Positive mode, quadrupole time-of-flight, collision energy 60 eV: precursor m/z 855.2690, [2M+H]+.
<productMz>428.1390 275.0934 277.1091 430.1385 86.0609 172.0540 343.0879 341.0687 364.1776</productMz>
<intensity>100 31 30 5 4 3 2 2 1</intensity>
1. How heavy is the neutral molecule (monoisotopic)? 427.1314
2. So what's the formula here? C20H21N5O4S
3. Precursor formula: C40H43N10O8S2+
4. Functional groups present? amide, sulfonamide, benzene ring, pyridine, morpholine, pyrazole
5. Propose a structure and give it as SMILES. Cc1ccc(NC(=O)c2cnn(-c3cccnc3)c2)cc1S(=O)(=O)N1CCOCC1
6. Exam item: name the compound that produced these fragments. N-[4-methyl-3-(morpholine-4-sulfonyl)phenyl]-1-(pyridin-3-yl)-1H-pyrazole-4-carboxamide
